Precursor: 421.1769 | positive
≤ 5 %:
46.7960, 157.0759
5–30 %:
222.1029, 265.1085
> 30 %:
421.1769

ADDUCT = [M+H]+
NEUTRAL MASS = 420.1699
FORMULA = C25H20N6O
SMILES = Cn1cc(C=NNC(=O)c2nc(-c3ccccc3)n(-c3ccccc3)n2)c2ccccc21
INSTRUMENT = Orbitrap ID-X
COLLISION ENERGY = 15% (normalized)
